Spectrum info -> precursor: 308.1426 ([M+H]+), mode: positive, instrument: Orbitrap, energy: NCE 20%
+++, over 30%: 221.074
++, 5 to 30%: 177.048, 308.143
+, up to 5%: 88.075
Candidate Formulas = C15H21N3O2S (-0.4 ppm), C14H23ClFNO3 (+0.9 ppm), C10H22ClN7S (+2.4 ppm), C10H16F3N7O (-4.9 ppm); 15 CHNOPSFCl formulas within 5 ppm
Formula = C15H21N3O2S
Fragments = 221.074 C11H13N2OS+; 177.048 C9H9N2S+
Neutral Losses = C4H9NO (morpholine) to 221.074
Groups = amide, aniline nitrogen, benzene ring, morpholine
Smiles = CCCC(=O)NC(=S)Nc1ccccc1N1CCOCC1
Name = N-butyryl-N'-(2-morpholin-4-ylphenyl)thiourea
